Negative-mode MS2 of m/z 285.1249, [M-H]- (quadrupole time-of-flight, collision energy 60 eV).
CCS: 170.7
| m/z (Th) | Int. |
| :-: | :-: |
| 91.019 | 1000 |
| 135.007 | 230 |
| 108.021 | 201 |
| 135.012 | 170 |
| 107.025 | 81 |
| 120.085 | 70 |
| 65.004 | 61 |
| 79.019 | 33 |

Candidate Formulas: C9H24ClN4O2P (-1.3 ppm), C16H18N2O3 (+1.5 ppm), C16H21ClF2 (+7.7 ppm), C12H24ClFO4 (-8.9 ppm), C11H24F2N2S2 (-9.5 ppm); 31 CHNOPSFCl formulas within 10 ppm
Formula: C16H18N2O3
Smiles: CC(C)(CNC(=O)c1ccc(O)cc1O)c1ccncc1
